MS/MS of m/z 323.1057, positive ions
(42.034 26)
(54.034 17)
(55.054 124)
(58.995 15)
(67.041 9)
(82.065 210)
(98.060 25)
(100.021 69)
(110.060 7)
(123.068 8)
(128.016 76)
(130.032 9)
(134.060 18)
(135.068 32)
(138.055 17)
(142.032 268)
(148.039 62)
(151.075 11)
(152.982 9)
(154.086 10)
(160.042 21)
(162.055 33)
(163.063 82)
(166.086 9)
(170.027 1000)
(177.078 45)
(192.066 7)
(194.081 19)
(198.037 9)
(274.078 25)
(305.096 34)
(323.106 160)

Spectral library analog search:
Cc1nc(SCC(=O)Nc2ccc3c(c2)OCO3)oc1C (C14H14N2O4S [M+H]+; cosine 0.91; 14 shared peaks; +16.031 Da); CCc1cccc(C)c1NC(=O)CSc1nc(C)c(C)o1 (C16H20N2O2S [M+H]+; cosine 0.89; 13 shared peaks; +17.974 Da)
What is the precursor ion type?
[M+H]+
Possible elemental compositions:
C15H18N2O4S (-0.9 ppm), C11H22F3O3PS (+1.5 ppm), C12H16F2N2O6 (+2.4 ppm), C14H16FN4O2P (-3.3 ppm), C17H19ClO4 (+3.8 ppm); 36 CHNOPSFCl formulas within 5 ppm
Top-ranked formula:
C15H18N2O4S
Assign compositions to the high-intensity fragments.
305.096 C15H17N2O3S+; 177.078 C10H11NO2+; 170.027 C7H8NO2S+; 163.063 C9H9NO2+; 148.039 C8H6NO2+; 142.032 C6H8NOS+; 128.016 C5H6NOS+; 100.021 C4H6NS+
Propose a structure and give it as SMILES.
COc1ccc(NC(=O)CSc2nc(C)c(C)o2)cc1OC
Instrument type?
Orbitrap ID-X
CE:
NCE 20/30/60 merged
